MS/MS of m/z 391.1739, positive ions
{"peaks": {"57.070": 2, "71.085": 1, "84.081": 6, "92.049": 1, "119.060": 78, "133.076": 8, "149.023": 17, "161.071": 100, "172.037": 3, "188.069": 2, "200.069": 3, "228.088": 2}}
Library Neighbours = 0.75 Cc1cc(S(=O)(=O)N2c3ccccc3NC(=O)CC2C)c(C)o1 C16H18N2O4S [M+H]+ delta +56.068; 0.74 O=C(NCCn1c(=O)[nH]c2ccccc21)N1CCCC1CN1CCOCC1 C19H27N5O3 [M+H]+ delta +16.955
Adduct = [M+H]+
Formula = C20H21F3N4O
Fragments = 200.069 C10H9F3N+; 161.071 C9H9N2O+; 133.076 C8H9N2+; 119.060 C7H7N2+; 84.081 C5H10N+
Class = Organoheterocyclic compounds > Diazinanes > Piperazines
Smiles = O=c1[nH]c2ccccc2n1CCN1CCN(c2cccc(C(F)(F)F)c2)CC1
Name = Flibanserin
Instrument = Orbitrap ID-X
Collision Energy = 60% (normalized)
